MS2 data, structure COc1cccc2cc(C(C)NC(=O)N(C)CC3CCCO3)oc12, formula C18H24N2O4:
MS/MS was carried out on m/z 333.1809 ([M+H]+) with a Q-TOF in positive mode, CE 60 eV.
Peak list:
above 30% of base peak: 91.0546 [C7H7+]; 104.0623 [C8H8+]; 115.0548 [C9H7+]; 131.0494 [C9H7O+]; 132.0573 [C9H8O+]; 144.0572 [C10H8O+]; 160.0525 [C10H8O2+]; 175.0759 [C11H11O2+]. 5-30%: 70.0654 [C4H8N+]; 85.0647 [C5H9O+]; 98.0971 [C6H12N+]; 103.0547 [C8H7+]; 107.0500 [C7H7O+]; 109.0527 [C6H7NO+]; 116.1074 [C6H14NO+]; 117.0700 [C9H9+].
Collision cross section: 180.4
